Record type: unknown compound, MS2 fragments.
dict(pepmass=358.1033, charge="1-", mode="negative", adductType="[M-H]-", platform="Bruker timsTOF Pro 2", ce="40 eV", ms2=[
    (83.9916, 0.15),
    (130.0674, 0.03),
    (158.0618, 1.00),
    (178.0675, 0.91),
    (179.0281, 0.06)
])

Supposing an [M-H]- ion, M works out to 358.1033 + 1.0073 = 359.1106 Da.
Mass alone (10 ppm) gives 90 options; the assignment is C18H18FN3O2S, error +0.6 ppm, RDBE 11.
Fragment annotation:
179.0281 C8H7N2OS-, loss of C10H10FNO
178.0675 C10H9FNO-, loss of C8H8N2OS
83.9916 C3H2NS-, loss of C15H15FN2O2
Substructures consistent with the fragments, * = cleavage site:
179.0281 *C(=O)NC(c1nccs1)C1CC1
178.0675 *c1cc(N2CCCC2=O)ccc1F
83.9916 *c1nccs1
Structure: c1(F)ccc(N2CCCC2=O)cc1C(=O)NC(c1nccs1)C1CC1 (C18H18FN3O2S).
